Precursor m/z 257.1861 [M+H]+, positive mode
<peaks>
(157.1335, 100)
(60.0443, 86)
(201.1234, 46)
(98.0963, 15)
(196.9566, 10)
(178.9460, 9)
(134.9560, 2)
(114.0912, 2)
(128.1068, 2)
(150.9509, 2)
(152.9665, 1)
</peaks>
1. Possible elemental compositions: C13H24N2O3 (+0.5 ppm)
2. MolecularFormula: C13H24N2O3
3. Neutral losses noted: C4H8 (butene) to 201.1234, C5H8O2 (a Boc group, as isobutene + CO2) to 157.1335
4. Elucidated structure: C1OC2(CCN(C(=O)OC(C)(C)C)CC2)CC1N
5. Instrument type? Orbitrap ID-X
6. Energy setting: NCE 15%
